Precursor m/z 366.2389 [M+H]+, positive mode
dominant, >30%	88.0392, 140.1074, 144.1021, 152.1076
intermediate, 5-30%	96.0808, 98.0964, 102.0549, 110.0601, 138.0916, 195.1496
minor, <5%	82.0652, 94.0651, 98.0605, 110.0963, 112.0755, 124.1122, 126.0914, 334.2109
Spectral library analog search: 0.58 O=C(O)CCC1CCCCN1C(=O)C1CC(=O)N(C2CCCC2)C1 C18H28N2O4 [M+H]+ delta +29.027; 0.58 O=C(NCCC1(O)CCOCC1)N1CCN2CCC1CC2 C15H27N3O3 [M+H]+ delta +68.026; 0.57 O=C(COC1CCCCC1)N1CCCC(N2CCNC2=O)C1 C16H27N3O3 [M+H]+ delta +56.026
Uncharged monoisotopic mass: 365.2315
Which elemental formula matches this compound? C19H31N3O4
Which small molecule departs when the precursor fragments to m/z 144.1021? C12H18N2O2
Proposed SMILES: COC(=O)NC(CC(C)C)C(=O)N1CCC2C(CCC(=O)N2C2CC2)C1
Instrument: Bruker timsTOF Pro 2
Which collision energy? 40 eV
CCS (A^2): 182.7
